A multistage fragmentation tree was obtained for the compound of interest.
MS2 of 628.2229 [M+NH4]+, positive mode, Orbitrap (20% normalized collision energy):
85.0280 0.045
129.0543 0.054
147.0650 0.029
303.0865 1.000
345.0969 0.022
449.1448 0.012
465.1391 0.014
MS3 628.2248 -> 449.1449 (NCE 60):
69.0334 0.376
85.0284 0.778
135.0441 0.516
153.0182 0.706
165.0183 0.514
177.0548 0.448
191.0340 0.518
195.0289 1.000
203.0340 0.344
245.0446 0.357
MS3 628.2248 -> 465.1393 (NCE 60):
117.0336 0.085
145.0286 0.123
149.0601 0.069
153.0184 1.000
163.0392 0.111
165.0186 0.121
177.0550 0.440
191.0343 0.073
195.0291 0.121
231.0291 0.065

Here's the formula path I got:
C28H38NO15+ -(C6H13NO5)-> C22H25O10+
C28H38NO15+ -(C6H13NO4)-> C22H25O11+
From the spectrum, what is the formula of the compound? C28H34O15. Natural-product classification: Shikimates and Phenylpropanoids / Flavonoids. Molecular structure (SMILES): OCC1OC(Oc2cc(O)c3c(c2)OC(c2ccc(OC)c(O)c2)CC3=O)C(OC2OC(C)C(O)C(O)C2O)C(O)C1O. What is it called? Neohesperidin.
